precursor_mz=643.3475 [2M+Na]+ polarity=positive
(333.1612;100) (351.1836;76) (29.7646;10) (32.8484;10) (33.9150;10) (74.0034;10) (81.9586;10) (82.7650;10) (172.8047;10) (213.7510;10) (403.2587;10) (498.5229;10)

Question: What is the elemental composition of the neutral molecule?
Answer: C18H22N4O
Question: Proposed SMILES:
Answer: c1ccc(-c2cnn(C)c2)cc1C(=O)N1CC(N)C2(CCC2)C1
Question: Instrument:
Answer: Bruker timsTOF Pro 2
Question: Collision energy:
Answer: 20 eV
Question: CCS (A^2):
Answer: 263.6
